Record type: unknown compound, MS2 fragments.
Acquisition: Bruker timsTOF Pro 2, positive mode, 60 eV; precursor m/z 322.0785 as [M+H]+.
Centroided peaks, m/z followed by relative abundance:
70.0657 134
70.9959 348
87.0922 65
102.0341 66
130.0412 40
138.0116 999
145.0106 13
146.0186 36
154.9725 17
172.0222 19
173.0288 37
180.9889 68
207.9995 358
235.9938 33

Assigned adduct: [M+H]+. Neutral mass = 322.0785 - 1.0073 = 321.0712 Da.
Elemental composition C15H16ClN3OS (+3.0 ppm, RDBE 9), picked from 76 formulas within 10 ppm.
So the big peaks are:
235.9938 C11H7ClNOS+, loss of C4H10N2
207.9995 C10H7ClNS+, loss of C5H10N2O
173.0288 C10H7NS+, loss of C5H10ClN2O
87.0922 C4H11N2+, loss of C11H6ClNOS
70.0657 C4H8N+, loss of C11H9ClN2OS; pyrrolinium (proline/pyrrolidine immonium)
Product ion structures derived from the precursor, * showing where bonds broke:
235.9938 *C(=O)Cc1csc(-c2ccccc2Cl)n1
207.9995 *Cc1csc(-c2ccccc2Cl)n1
173.0288 *Cc1csc(-c2ccccc2*)n1
87.0922 *N1CCC(N)C1
Annotation: NC1CCN(C(=O)Cc2csc(-c3ccccc3Cl)n2)C1, C15H16ClN3OS
